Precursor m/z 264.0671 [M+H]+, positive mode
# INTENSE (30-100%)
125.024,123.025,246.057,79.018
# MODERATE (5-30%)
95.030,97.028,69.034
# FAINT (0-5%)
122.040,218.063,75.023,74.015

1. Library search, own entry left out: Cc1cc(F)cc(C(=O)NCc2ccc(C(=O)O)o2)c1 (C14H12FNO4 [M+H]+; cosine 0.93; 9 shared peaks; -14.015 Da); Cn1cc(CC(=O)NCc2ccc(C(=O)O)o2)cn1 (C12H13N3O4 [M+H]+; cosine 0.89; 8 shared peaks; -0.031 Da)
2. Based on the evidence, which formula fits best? C13H10FNO4
3. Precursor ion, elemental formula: C13H11FNO4+
4. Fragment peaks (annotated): 246.057 C13H9FNO3+; 125.024 C6H5O3+; 123.025 C7H4FO+; 95.030 C6H4F+; 79.018 C5H3O+
5. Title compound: 5-{[(4-fluorophenyl)formamido]methyl}furan-2-carboxylic acid
6. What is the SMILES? O=C(NCc1ccc(C(=O)O)o1)c1ccc(F)cc1
7. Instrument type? Bruker timsTOF Pro 2
8. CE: stepped 20/40/60 eV
9. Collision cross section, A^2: 157.3
